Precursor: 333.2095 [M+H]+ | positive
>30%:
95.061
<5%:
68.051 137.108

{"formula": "C18H25FN4O", "fragments": "68.051 C4H6N+", "smiles": "n1c(C)c(CN2CCC(Oc3ncccc3F)CC2)cn1C(C)C", "name": "3-fluoro-2-[(1-{[3-methyl-1-(propan-2-yl)-1H-pyrazol-4-yl]methyl}piperidin-4-yl)oxy]pyridine", "instrument": "Bruker timsTOF Pro 2", "collision_energy": "60 eV", "ccs": "187.4"}
